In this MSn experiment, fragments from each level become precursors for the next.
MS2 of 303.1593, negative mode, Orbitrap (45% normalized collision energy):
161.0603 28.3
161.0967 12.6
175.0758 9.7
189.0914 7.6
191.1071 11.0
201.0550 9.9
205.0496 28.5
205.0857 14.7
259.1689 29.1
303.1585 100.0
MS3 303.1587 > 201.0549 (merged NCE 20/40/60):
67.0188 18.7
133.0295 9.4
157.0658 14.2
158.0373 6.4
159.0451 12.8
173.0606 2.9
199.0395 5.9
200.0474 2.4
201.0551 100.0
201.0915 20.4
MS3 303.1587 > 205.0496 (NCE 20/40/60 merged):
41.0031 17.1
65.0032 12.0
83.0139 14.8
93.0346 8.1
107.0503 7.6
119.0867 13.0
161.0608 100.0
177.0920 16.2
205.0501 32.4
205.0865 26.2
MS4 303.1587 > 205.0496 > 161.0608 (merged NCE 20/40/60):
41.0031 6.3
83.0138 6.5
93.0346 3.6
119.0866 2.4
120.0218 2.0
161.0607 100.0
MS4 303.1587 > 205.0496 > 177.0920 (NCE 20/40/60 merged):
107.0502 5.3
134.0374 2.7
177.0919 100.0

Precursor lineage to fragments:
C18H23O4- -(C6H14O)-> C12H9O3-
C18H23O4- -(C7H14)-> C11H9O4- -(CO2)-> C10H9O2-
Question: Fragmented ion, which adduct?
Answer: [M-H]-
Question: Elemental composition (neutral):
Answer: C18H24O4
Question: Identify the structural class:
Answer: Benzoic acids and derivatives
Question: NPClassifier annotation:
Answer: Shikimates and Phenylpropanoids / Coumarins
Question: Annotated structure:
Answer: CC=CCCC1Cc2cc(O)c(CCCC)c(O)c2C(=O)O1
Question: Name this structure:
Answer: (R)-7-butyl-6,8-dihydroxy-3-[(3E)-pent-3-en-1-yl]-3,4-dihydroisochromen-1-one
